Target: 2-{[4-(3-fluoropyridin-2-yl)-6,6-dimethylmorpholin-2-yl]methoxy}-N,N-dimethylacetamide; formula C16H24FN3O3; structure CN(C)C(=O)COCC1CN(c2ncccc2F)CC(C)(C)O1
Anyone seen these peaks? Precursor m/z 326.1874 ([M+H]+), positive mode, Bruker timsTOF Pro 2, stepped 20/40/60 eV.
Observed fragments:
- (86.0607, 199) "C4H8NO+"
- (96.0249, 174) "C5H3FN+"
- (113.0515, 39) "C5H6FN2+"
- (125.0514, 280) "C6H6FN2+"
- (131.0613, 56)
- (137.0516, 70) "C7H6FN2+"
- (142.0867, 58) "C7H12NO2+"
- (149.0535, 37)
- (151.0670, 454) "C8H8FN2+"
- (159.0924, 55)
- (163.0671, 66) "C9H8FN2+"
- (164.0741, 33) "C9H9FN2+"
- (179.0983, 141) "C10H12FN2+"
- (223.1246, 97) "C12H16FN2O+"
- (254.1310, 1000) "C12H17FN3O2+"
- (308.1775, 100) "C16H23FN3O2+"
- (326.1879, 640) "C16H25FN3O3+"
CCS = 171.0
